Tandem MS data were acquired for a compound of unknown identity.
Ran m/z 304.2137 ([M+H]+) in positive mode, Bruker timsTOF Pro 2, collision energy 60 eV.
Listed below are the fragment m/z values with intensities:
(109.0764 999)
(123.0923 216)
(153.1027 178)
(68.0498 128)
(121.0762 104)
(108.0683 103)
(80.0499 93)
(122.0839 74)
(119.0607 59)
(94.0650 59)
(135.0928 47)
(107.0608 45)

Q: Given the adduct [M+H]+, what is the neutral mass? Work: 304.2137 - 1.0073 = 303.2064 Da.
Formula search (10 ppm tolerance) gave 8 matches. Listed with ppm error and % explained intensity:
C16H25N5O +1.7 ppm, 100%
C13H26FN5O2 -2.1 ppm, 90%
C14H30N3O2P -3.8 ppm, 90%
C13H29N5OS -9.4 ppm, 88%
The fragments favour C16H25N5O (+1.7 ppm; RDBE 7).
Interpreting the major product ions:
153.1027 C8H13N2O+, loss of C8H13N3
123.0923 C7H11N2+, loss of C9H15N3O
122.0839 C7H10N2+, loss of C9H16N3O
121.0762 C7H9N2+, loss of C9H17N3O
109.0764 C6H9N2+, loss of C10H17N3O
108.0683 C6H8N2+, loss of C10H18N3O
80.0499 C5H6N+, loss of C11H20N4O
Assign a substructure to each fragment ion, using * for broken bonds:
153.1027 *Cc1c(C)nn(CCO)c1C
123.0923 *c1ccnc(N(C)C)c1
122.0839 *c1ccnc(N(C)C)c1
121.0762 *c1ccnc(N(C)C)c1
These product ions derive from CN(C)c1cc(CNCc2c(C)nn(CCO)c2C)ccn1, molecular formula C16H25N5O.
